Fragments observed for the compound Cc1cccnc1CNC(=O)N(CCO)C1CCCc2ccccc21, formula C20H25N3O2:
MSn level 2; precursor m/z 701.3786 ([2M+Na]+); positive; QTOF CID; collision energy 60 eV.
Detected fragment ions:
145.0751=11 = C9H9N2+,
171.0536=20 = C8H8N2NaO+,
214.1216=75 = C14H16NO+,
362.1840=100 = C20H25N3NaO2+
